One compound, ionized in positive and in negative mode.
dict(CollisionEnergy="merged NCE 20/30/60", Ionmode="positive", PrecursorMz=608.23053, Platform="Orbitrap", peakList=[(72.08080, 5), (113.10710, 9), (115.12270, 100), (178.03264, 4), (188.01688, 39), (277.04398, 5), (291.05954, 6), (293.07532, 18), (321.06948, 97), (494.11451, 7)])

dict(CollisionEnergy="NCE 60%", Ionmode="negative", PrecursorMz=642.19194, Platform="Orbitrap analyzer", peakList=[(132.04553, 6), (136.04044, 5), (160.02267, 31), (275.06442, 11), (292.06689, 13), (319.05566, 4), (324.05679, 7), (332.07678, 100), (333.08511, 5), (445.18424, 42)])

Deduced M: 607.2233 from 608.23053 as [M+H]+; 607.2225 from 642.19194 as [M+Cl]-.
- MolecularFormula: C32H32F3N5O2S
- Fragment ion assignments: from the [M+H]+ precursor, 494.11451 C26H19F3N3O2S+, 321.06948 C18H13N2O2S+, 188.01688 C10H6NOS+, 115.12270 C6H15N2+, 113.10710 C6H13N2+
- Name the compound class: Benzenoids > Benzene and substituted derivatives > Anilides
- Putative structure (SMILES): CCN1CCN(Cc2ccc(NC(=O)c3ccc(C)c(NC(=O)c4cncc(-c5cccs5)c4)c3)cc2C(F)(F)F)CC1
- Which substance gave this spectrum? ALW-II-41-27
